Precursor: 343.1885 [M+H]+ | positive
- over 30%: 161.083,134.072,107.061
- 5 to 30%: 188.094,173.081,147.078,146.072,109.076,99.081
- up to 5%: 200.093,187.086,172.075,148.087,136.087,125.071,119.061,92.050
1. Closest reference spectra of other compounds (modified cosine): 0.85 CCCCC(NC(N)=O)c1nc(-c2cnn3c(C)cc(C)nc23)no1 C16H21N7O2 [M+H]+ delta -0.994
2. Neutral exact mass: 342.1804
3. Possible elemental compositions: C9H24ClFN10O (+1.5 ppm), C17H22N6O2 (+2.3 ppm), C11H24F2N6O4 (-4.3 ppm), C9H27ClN10S (-5.0 ppm), C14H26N6O2S (-7.5 ppm); 46 CHNOPSFCl formulas within 10 ppm
4. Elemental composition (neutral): C17H22N6O2
5. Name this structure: N-[(3-{5,7-dimethylpyrazolo[1,5-a]pyrimidin-3-yl}-1,2,4-oxadiazol-5-yl)methyl]-3,3-dimethylbutanamide
6. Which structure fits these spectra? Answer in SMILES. Cc1cc(C)n2ncc(-c3noc(CNC(=O)CC(C)(C)C)n3)c2n1
7. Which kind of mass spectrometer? Bruker timsTOF Pro 2
8. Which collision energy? 60 eV
9. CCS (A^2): 179.7
